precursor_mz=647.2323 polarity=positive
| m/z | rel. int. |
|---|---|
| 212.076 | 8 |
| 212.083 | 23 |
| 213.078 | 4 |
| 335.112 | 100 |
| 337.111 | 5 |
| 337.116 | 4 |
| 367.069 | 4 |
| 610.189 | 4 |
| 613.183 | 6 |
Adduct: [2M+Na]+
So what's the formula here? C16H16N4O3
Write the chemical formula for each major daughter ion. 335.112 C16H16N4NaO3+, 213.078 C11H9N4O+
Which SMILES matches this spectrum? CN(Cc1nc2ccccc2c(=O)[nH]1)C(=O)NCc1ccco1
Instrument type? Bruker timsTOF Pro 2
Energy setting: stepped 20/40/60 eV
CCS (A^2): 229.6
